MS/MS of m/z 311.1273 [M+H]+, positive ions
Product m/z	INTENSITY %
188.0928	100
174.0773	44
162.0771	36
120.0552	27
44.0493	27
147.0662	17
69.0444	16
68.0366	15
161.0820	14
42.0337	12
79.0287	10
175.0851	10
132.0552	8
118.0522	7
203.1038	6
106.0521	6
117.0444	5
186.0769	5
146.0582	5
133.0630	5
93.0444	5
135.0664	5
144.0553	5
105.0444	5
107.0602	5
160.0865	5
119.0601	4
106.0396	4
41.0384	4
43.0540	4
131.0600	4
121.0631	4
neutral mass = 310.1212
formula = C12H18N6O2S
smiles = c1cc(NCCNS(=O)(=O)CCC)nnc1-n1cccn1
instrument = Orbitrap ID-X
collision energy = NCE 60
